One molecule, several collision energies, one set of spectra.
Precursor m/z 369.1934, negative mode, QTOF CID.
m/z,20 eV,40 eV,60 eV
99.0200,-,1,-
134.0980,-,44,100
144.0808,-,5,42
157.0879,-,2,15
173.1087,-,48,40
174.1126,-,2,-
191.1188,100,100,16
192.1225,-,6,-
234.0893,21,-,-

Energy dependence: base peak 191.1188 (C11H15N2O-) at low CE -> 134.0980 (C9H12N-) at high CE.
ADDUCT	[M-H]-
FRAGMENTS	234.0893 C11H12N3O3-; 191.1188 C11H15N2O-; 173.1087 C11H13N2-; 144.0808 C10H10N-; 134.0980 C9H12N-
FORMULA	C20H26N4O3
SMILES	CCOc1ncccc1CNC(=O)NCC(=O)Nc1c(C)cc(C)cc1C
